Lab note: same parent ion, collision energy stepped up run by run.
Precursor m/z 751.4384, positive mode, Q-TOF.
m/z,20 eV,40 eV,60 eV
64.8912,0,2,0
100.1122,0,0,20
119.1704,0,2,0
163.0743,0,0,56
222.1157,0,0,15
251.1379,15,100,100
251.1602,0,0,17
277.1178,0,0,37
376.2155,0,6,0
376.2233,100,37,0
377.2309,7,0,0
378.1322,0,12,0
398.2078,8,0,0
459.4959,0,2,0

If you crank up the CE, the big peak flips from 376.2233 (C20H30N3O4+) to 251.1379 (C13H19N2O3+).
What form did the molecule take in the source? [2M+H]+
Assigned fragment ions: 376.2233 C20H30N3O4+; 277.1178 C14H17N2O4+; 251.1379 C13H19N2O3+; 163.0743 C10H11O2+; 100.1122 C6H14N+
So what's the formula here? C20H29N3O4
Putative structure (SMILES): O=C(CCNC(=O)NC1CCCCC1)NCCc1ccc2c(c1)OCCO2
Name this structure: 3-[(cyclohexylcarbamoyl)amino]-N-[2-(2,3-dihydro-1,4-benzodioxin-6-yl)ethyl]propanamide
